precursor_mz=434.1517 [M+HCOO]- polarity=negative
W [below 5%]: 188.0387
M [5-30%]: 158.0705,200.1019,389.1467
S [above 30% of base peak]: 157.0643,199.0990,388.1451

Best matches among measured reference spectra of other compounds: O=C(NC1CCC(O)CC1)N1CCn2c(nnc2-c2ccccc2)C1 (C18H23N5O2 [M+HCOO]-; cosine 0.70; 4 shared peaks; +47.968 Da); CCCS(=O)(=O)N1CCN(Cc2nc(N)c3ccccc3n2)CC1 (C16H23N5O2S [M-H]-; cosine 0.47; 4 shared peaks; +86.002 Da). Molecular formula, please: C18H23N5O3S. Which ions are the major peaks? 388.1451 C18H22N5O3S-, 199.0990 C11H11N4-. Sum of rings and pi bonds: 10. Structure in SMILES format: CS(=O)(=O)CC1(CNC(=O)N2CCn3c(nnc3-c3ccccc3)C2)CC1. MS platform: Bruker timsTOF Pro 2. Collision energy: stepped 20/40/60 eV. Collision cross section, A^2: 202.5.
